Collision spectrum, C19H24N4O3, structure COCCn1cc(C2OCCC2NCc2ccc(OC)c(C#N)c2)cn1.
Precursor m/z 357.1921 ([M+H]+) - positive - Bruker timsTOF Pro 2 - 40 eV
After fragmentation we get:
major (above 30% of base peak)	146.061 [C9H8NO+]
moderate (5-30%)	91.054 [C7H7+],119.050 [C8H7O+]
minor (below 5%)	107.061 [C6H7N2+],187.088 [C11H11N2O+]
